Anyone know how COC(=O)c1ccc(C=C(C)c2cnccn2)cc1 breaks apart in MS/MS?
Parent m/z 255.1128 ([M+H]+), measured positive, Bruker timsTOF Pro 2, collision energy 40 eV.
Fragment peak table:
**LARGE (> 30 %)** 195.092
**MEDIUM (5–30 %)** 167.072 168.078 194.084 193.077 180.070 141.070 181.076 239.082 115.055 223.087 154.065
**SMALL (≤ 5 %)** 121.065 119.061 142.068 128.063 253.098
CCS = 171.4
